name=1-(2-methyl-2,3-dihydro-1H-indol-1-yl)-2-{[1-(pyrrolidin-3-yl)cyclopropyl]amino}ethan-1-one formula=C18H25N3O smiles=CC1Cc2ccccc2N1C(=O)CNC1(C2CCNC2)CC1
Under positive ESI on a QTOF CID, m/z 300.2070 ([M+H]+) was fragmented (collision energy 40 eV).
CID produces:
82.0652:93[C5H8N+] 108.0804:76[C7H10N+] 110.0967:999[C7H12N+] 112.1123:290[C7H14N+] 122.0972:119[C8H12N+] 134.0965:76[C9H12N+] 146.0968:240[C10H12N+] 271.1805:56[C17H23N2O+]
